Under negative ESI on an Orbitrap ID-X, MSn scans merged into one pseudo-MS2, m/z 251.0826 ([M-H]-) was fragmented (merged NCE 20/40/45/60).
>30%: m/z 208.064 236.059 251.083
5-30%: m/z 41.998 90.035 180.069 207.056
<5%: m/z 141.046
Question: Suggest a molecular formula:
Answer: C15H12N2O2
Question: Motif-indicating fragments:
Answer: 41.998 = cyanate
Question: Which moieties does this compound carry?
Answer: methoxy, benzene ring, pyrimidine
Question: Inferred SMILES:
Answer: COc1cccc(-c2nc(=O)c3ccccc3[nH]2)c1
Question: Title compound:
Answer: 2-(3-methoxyphenyl)quinazolin-4(3H)-one
